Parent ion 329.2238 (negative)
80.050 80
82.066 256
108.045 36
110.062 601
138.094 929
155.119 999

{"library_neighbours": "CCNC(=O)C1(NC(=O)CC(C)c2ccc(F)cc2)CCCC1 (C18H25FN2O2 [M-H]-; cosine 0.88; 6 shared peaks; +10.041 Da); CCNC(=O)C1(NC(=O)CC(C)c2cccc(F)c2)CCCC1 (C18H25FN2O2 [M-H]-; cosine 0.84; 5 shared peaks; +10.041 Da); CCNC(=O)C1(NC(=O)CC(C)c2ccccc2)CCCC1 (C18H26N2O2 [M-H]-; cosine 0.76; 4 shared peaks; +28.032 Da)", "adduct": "[M-H]-", "candidate_formulas": "C20H30N2O2 (+1.1 ppm), C18H35O3P (-4.0 ppm), C15H30F4N2O (+5.0 ppm); 13 CHNOPSFCl formulas within 10 ppm", "formula": "C20H30N2O2", "fragments": "155.119 C8H15N2O-; 138.094 C8H12NO-; 110.062 C6H8NO-", "rdbe": "7", "smiles": "CCNC(=O)C1(NC(=O)CC(C)c2ccc(CC)cc2)CCCC1", "instrument": "Bruker timsTOF Pro 2", "collision_energy": "60 eV", "ccs": "190.0"}
